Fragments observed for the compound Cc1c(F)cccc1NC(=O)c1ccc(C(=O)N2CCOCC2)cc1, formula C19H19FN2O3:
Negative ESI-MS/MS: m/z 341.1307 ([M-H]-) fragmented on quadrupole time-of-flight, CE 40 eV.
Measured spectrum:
       No.         MZ         RA        Ion
         1    121.030          6
         2    130.029          5    C8H4NO-
         3    150.037         27   C8H5FNO-
         4    190.087        100 C11H12NO2-
         5    321.125          4 C19H17N2O3-
         6    323.120         20 C19H16FN2O2-
         7    341.131         29 C19H18FN2O3-
Collision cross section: 189.6
